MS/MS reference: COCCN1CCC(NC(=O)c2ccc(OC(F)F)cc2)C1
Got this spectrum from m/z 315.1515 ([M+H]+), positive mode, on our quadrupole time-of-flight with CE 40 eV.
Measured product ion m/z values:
171.026[100] [C8H5F2O2+],121.029[28],96.082[13] [C6H10N+],128.108[8] [C7H14NO+],315.152[3] [C15H21F2N2O3+]
Ion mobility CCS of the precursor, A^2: 174.8
